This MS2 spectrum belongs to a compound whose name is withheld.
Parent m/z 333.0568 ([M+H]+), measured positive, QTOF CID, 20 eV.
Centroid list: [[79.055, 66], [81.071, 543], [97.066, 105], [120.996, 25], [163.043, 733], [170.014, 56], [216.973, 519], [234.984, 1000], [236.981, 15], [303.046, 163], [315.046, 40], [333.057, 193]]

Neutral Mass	332.0485
Precursor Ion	C14H18ClO5S+
Fragments	303.046 C13H16ClO4S+; 234.984 C8H8ClO4S+; 216.973 C8H6ClO3S+; 170.014 C8H7ClO2+; 163.043 C6H11O3S+; 97.066 C6H9O+; 81.071 C6H9+; 79.055 C6H7+
Neutral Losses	CH2O (formaldehyde) to 303.046
Formula	C14H17ClO5S
Rdbe	6
Groups	benzene ring, aryl chloride
Smiles	O=S(=O)(CCC1CCCO1)c1cc2c(cc1Cl)OCCO2
